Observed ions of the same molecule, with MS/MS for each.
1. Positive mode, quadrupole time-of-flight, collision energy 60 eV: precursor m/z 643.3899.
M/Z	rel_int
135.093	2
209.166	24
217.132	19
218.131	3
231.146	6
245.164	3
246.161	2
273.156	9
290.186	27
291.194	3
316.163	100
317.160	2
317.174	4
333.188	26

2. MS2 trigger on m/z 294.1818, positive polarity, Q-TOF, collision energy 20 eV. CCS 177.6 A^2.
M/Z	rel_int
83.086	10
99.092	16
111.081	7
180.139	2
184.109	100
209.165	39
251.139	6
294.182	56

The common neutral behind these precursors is 310.2003 from 643.3899 as [2M+Na]+, 310.2011 from 294.1818 as [M+H-NH3]+.
Formula	C15H26N4O3
Fragments	from the [M+H-NH3]+ precursor, 209.165 C12H21N2O+; 184.109 C8H14N3O2+; 111.081 C7H11O+; 99.092 C5H11N2+; 83.086 C6H11+
Smiles	NC(=O)NC(=O)CCN1CCN(C(=O)CC2CCCC2)CC1
